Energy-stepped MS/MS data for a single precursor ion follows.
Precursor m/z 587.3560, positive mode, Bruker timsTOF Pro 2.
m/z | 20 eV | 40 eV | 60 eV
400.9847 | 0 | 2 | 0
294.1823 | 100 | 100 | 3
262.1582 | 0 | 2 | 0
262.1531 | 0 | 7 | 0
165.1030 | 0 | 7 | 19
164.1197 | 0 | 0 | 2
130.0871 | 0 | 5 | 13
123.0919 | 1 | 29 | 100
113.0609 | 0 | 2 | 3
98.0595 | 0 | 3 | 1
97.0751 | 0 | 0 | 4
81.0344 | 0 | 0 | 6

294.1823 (C15H24N3O3+) rules the low-energy spectrum, and 123.0919 (C7H11N2+) rules the high-energy one.
{"adduct": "[2M+H]+", "fragments": "294.1823 C15H24N3O3+; 165.1030 C9H13N2O+; 130.0871 C6H12NO2+; 123.0919 C7H11N2+", "formula": "C15H23N3O3", "smiles": "c1(C(C)CC(=O)NCC2(C(=O)OC)CC2)c(C)n[nH]c1C", "name": "methyl 1-{[3-(3,5-dimethyl-1H-pyrazol-4-yl)butanamido]methyl}cyclopropane-1-carboxylate"}
